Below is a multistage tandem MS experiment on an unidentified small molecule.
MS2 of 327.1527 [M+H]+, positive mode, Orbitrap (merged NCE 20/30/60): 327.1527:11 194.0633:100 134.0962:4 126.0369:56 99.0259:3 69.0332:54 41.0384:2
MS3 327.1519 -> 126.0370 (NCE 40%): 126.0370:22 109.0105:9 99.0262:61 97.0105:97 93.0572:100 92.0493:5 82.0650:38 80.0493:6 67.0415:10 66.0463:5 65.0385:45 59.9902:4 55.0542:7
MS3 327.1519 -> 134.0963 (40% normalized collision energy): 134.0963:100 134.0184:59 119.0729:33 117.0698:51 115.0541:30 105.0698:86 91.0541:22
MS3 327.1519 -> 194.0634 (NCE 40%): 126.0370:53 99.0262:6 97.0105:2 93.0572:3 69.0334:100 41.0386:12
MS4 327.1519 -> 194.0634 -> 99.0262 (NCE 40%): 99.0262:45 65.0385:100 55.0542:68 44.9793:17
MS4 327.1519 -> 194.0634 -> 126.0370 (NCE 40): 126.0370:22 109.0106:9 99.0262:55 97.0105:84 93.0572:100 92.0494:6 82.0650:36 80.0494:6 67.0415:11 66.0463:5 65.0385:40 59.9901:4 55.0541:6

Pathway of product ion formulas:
C19H23N2OS+ -(C13H15NO)-> C6H8NS+
C19H23N2OS+ -(C10H11NOS)-> C9H12N+
C19H23N2OS+ -(C9H11N)-> C10H12NOS+ -(C5H5NO)-> C5H7S+
C19H23N2OS+ -(C9H11N)-> C10H12NOS+ -(C4H4O)-> C6H8NS+
Formula	C19H22N2OS
Smiles	O=C(NCC(c1ccsc1)N1CCc2ccccc2C1)C1CC1
